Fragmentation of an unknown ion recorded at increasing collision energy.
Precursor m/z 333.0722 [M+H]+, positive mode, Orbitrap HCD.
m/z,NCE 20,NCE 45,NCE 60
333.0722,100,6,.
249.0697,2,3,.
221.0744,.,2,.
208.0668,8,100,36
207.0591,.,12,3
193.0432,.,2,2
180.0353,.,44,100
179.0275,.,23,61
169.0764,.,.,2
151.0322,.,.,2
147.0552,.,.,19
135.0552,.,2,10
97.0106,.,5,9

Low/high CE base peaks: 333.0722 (C16H17N2O2S2+) / 180.0353 (C8H8N2OS+).
FRAGMENTS: 208.0668 C10H12N2OS+; 207.0591 C10H11N2OS+; 180.0353 C8H8N2OS+; 179.0275 C8H7N2OS+; 147.0552 C8H7N2O+
FORMULA: C16H16N2O2S2
SMILES: CCOc1ccc2c(c1)nc(SCC(=O)c1cccs1)n2C
NAME: 2-[(5-ethoxy-1-methyl-1H-benzimidazol-2-yl)sulfanyl]-1-(2-thienyl)ethanone
